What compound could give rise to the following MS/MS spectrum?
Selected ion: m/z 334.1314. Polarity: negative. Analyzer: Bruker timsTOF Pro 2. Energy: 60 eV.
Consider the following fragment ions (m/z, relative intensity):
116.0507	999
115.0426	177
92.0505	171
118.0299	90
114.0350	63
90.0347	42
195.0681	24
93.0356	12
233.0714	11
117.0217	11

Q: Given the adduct [M-H]-, what is the neutral mass? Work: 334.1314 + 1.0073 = 335.1387 Da.
Accurate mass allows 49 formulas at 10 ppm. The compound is C18H17N5O2 (+1.3 ppm, 13 rings plus double bonds).
Main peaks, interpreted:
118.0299 C7H4NO-, loss of C11H12N4O
116.0507 C8H6N-, loss of C10H10N4O2
115.0426 C8H5N-, loss of C10H11N4O2
114.0350 C8H4N-, loss of C10H12N4O2
92.0505 C6H6N-, loss of C12H10N4O2
90.0347 C6H4N-, loss of C12H12N4O2
Substructure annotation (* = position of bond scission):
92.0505 *Nc1cccc(*)c1
90.0347 *Nc1cccc(*)c1
With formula C18H17N5O2, the structure that explains the spectrum is CCNC(=O)c1cccc(NC(=O)c2ccc(-n3ccnn3)cc2)c1.
